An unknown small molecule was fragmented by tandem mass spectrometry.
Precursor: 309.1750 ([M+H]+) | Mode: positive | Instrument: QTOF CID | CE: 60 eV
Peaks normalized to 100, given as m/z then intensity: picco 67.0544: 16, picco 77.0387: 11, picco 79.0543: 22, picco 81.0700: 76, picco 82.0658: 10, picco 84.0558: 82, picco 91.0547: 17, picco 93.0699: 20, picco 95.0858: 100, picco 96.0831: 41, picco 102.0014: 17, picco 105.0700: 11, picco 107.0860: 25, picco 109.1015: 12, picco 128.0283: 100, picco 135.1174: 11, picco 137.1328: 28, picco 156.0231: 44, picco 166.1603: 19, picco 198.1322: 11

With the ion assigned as [M+H]+, the free molecule has mass 309.1750 - 1.0073 = 308.1677.
How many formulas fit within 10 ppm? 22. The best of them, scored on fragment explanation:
C15H24N4OS +2.1 ppm, 94%
C12H22F2N4O3 +5.6 ppm, 86%
C8H21FN10S +7.1 ppm, 84%
C15H21FN4O2 +9.3 ppm, 83%
Most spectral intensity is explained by C15H24N4OS; it sits at +2.1 ppm with RDBE 6.
Key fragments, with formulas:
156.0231 C5H6N3OS+, loss of C10H19N
137.1328 C10H17+, loss of C5H8N4OS
128.0283 C4H6N3S+, loss of C11H19NO
107.0860 C8H11+, loss of C7H14N4OS
96.0831 C6H10N+, loss of C9H15N3OS
95.0858 C7H11+, loss of C8H14N4OS
84.0558 C3H6N3+, loss of C12H19NOS
81.0700 C6H9+, loss of C9H16N4OS
79.0543 C6H7+, loss of C9H18N4OS
Bond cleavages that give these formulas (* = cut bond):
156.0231 *C(=O)CSc1nncn1C
137.1328 *CC1(C)CC(*)CC(C)(C)C1
128.0283 *CSc1nncn1C
84.0558 *c1nncn1C
Confirmed: Cn1cnnc1SCC(=O)N1CC2(C)CC1CC(C)(C)C2 (C15H24N4OS).
